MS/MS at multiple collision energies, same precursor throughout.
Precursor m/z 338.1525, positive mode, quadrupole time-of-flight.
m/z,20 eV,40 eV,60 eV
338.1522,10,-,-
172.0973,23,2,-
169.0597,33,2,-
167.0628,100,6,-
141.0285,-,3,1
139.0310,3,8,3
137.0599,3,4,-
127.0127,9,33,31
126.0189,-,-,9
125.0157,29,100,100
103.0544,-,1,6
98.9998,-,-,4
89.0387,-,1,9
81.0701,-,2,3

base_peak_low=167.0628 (C10H12Cl+); base_peak_high=125.0157 (C7H6Cl+)
{"adduct": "[M+H]+", "fragments": "172.0973 C8H14NO3+, 167.0628 C10H12Cl+, 125.0157 C7H6Cl+", "formula": "C18H24ClNO3", "smiles": "CC(C)C(NC(=O)C1CCC(C(=O)O)CC1)c1ccc(Cl)cc1"}
